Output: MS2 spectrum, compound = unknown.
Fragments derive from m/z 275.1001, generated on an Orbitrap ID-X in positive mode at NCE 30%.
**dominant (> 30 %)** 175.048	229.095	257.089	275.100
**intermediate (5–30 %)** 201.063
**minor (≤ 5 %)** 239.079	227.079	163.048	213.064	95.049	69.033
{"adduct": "[M+H]+", "formula": "C12H13F3N2O2", "smiles": "O=C(O)C1CCN(c2ccc(C(F)(F)F)cn2)CC1"}
